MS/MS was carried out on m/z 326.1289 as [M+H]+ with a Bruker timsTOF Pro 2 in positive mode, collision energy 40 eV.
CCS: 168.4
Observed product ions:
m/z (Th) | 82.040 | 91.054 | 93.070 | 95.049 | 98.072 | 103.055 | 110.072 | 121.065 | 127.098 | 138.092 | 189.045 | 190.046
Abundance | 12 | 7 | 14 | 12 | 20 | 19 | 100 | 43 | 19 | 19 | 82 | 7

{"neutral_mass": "325.1209", "precursor_ion": "C13H20N5O3S+", "fragments": "138.092 C8H12NO+; 127.098 C5H11N4+; 121.065 C8H9O+; 110.072 C5H8N3+; 103.055 C8H7+; 98.072 C4H8N3+; 93.070 C7H9+; 82.040 C3H4N3+", "formula": "C13H19N5O3S", "rdbe": "7", "groups": "sulfonamide, pyrrolidine, furan", "smiles": "CCn1cnnc1CNS(=O)(=O)N1CCCC1c1ccco1"}
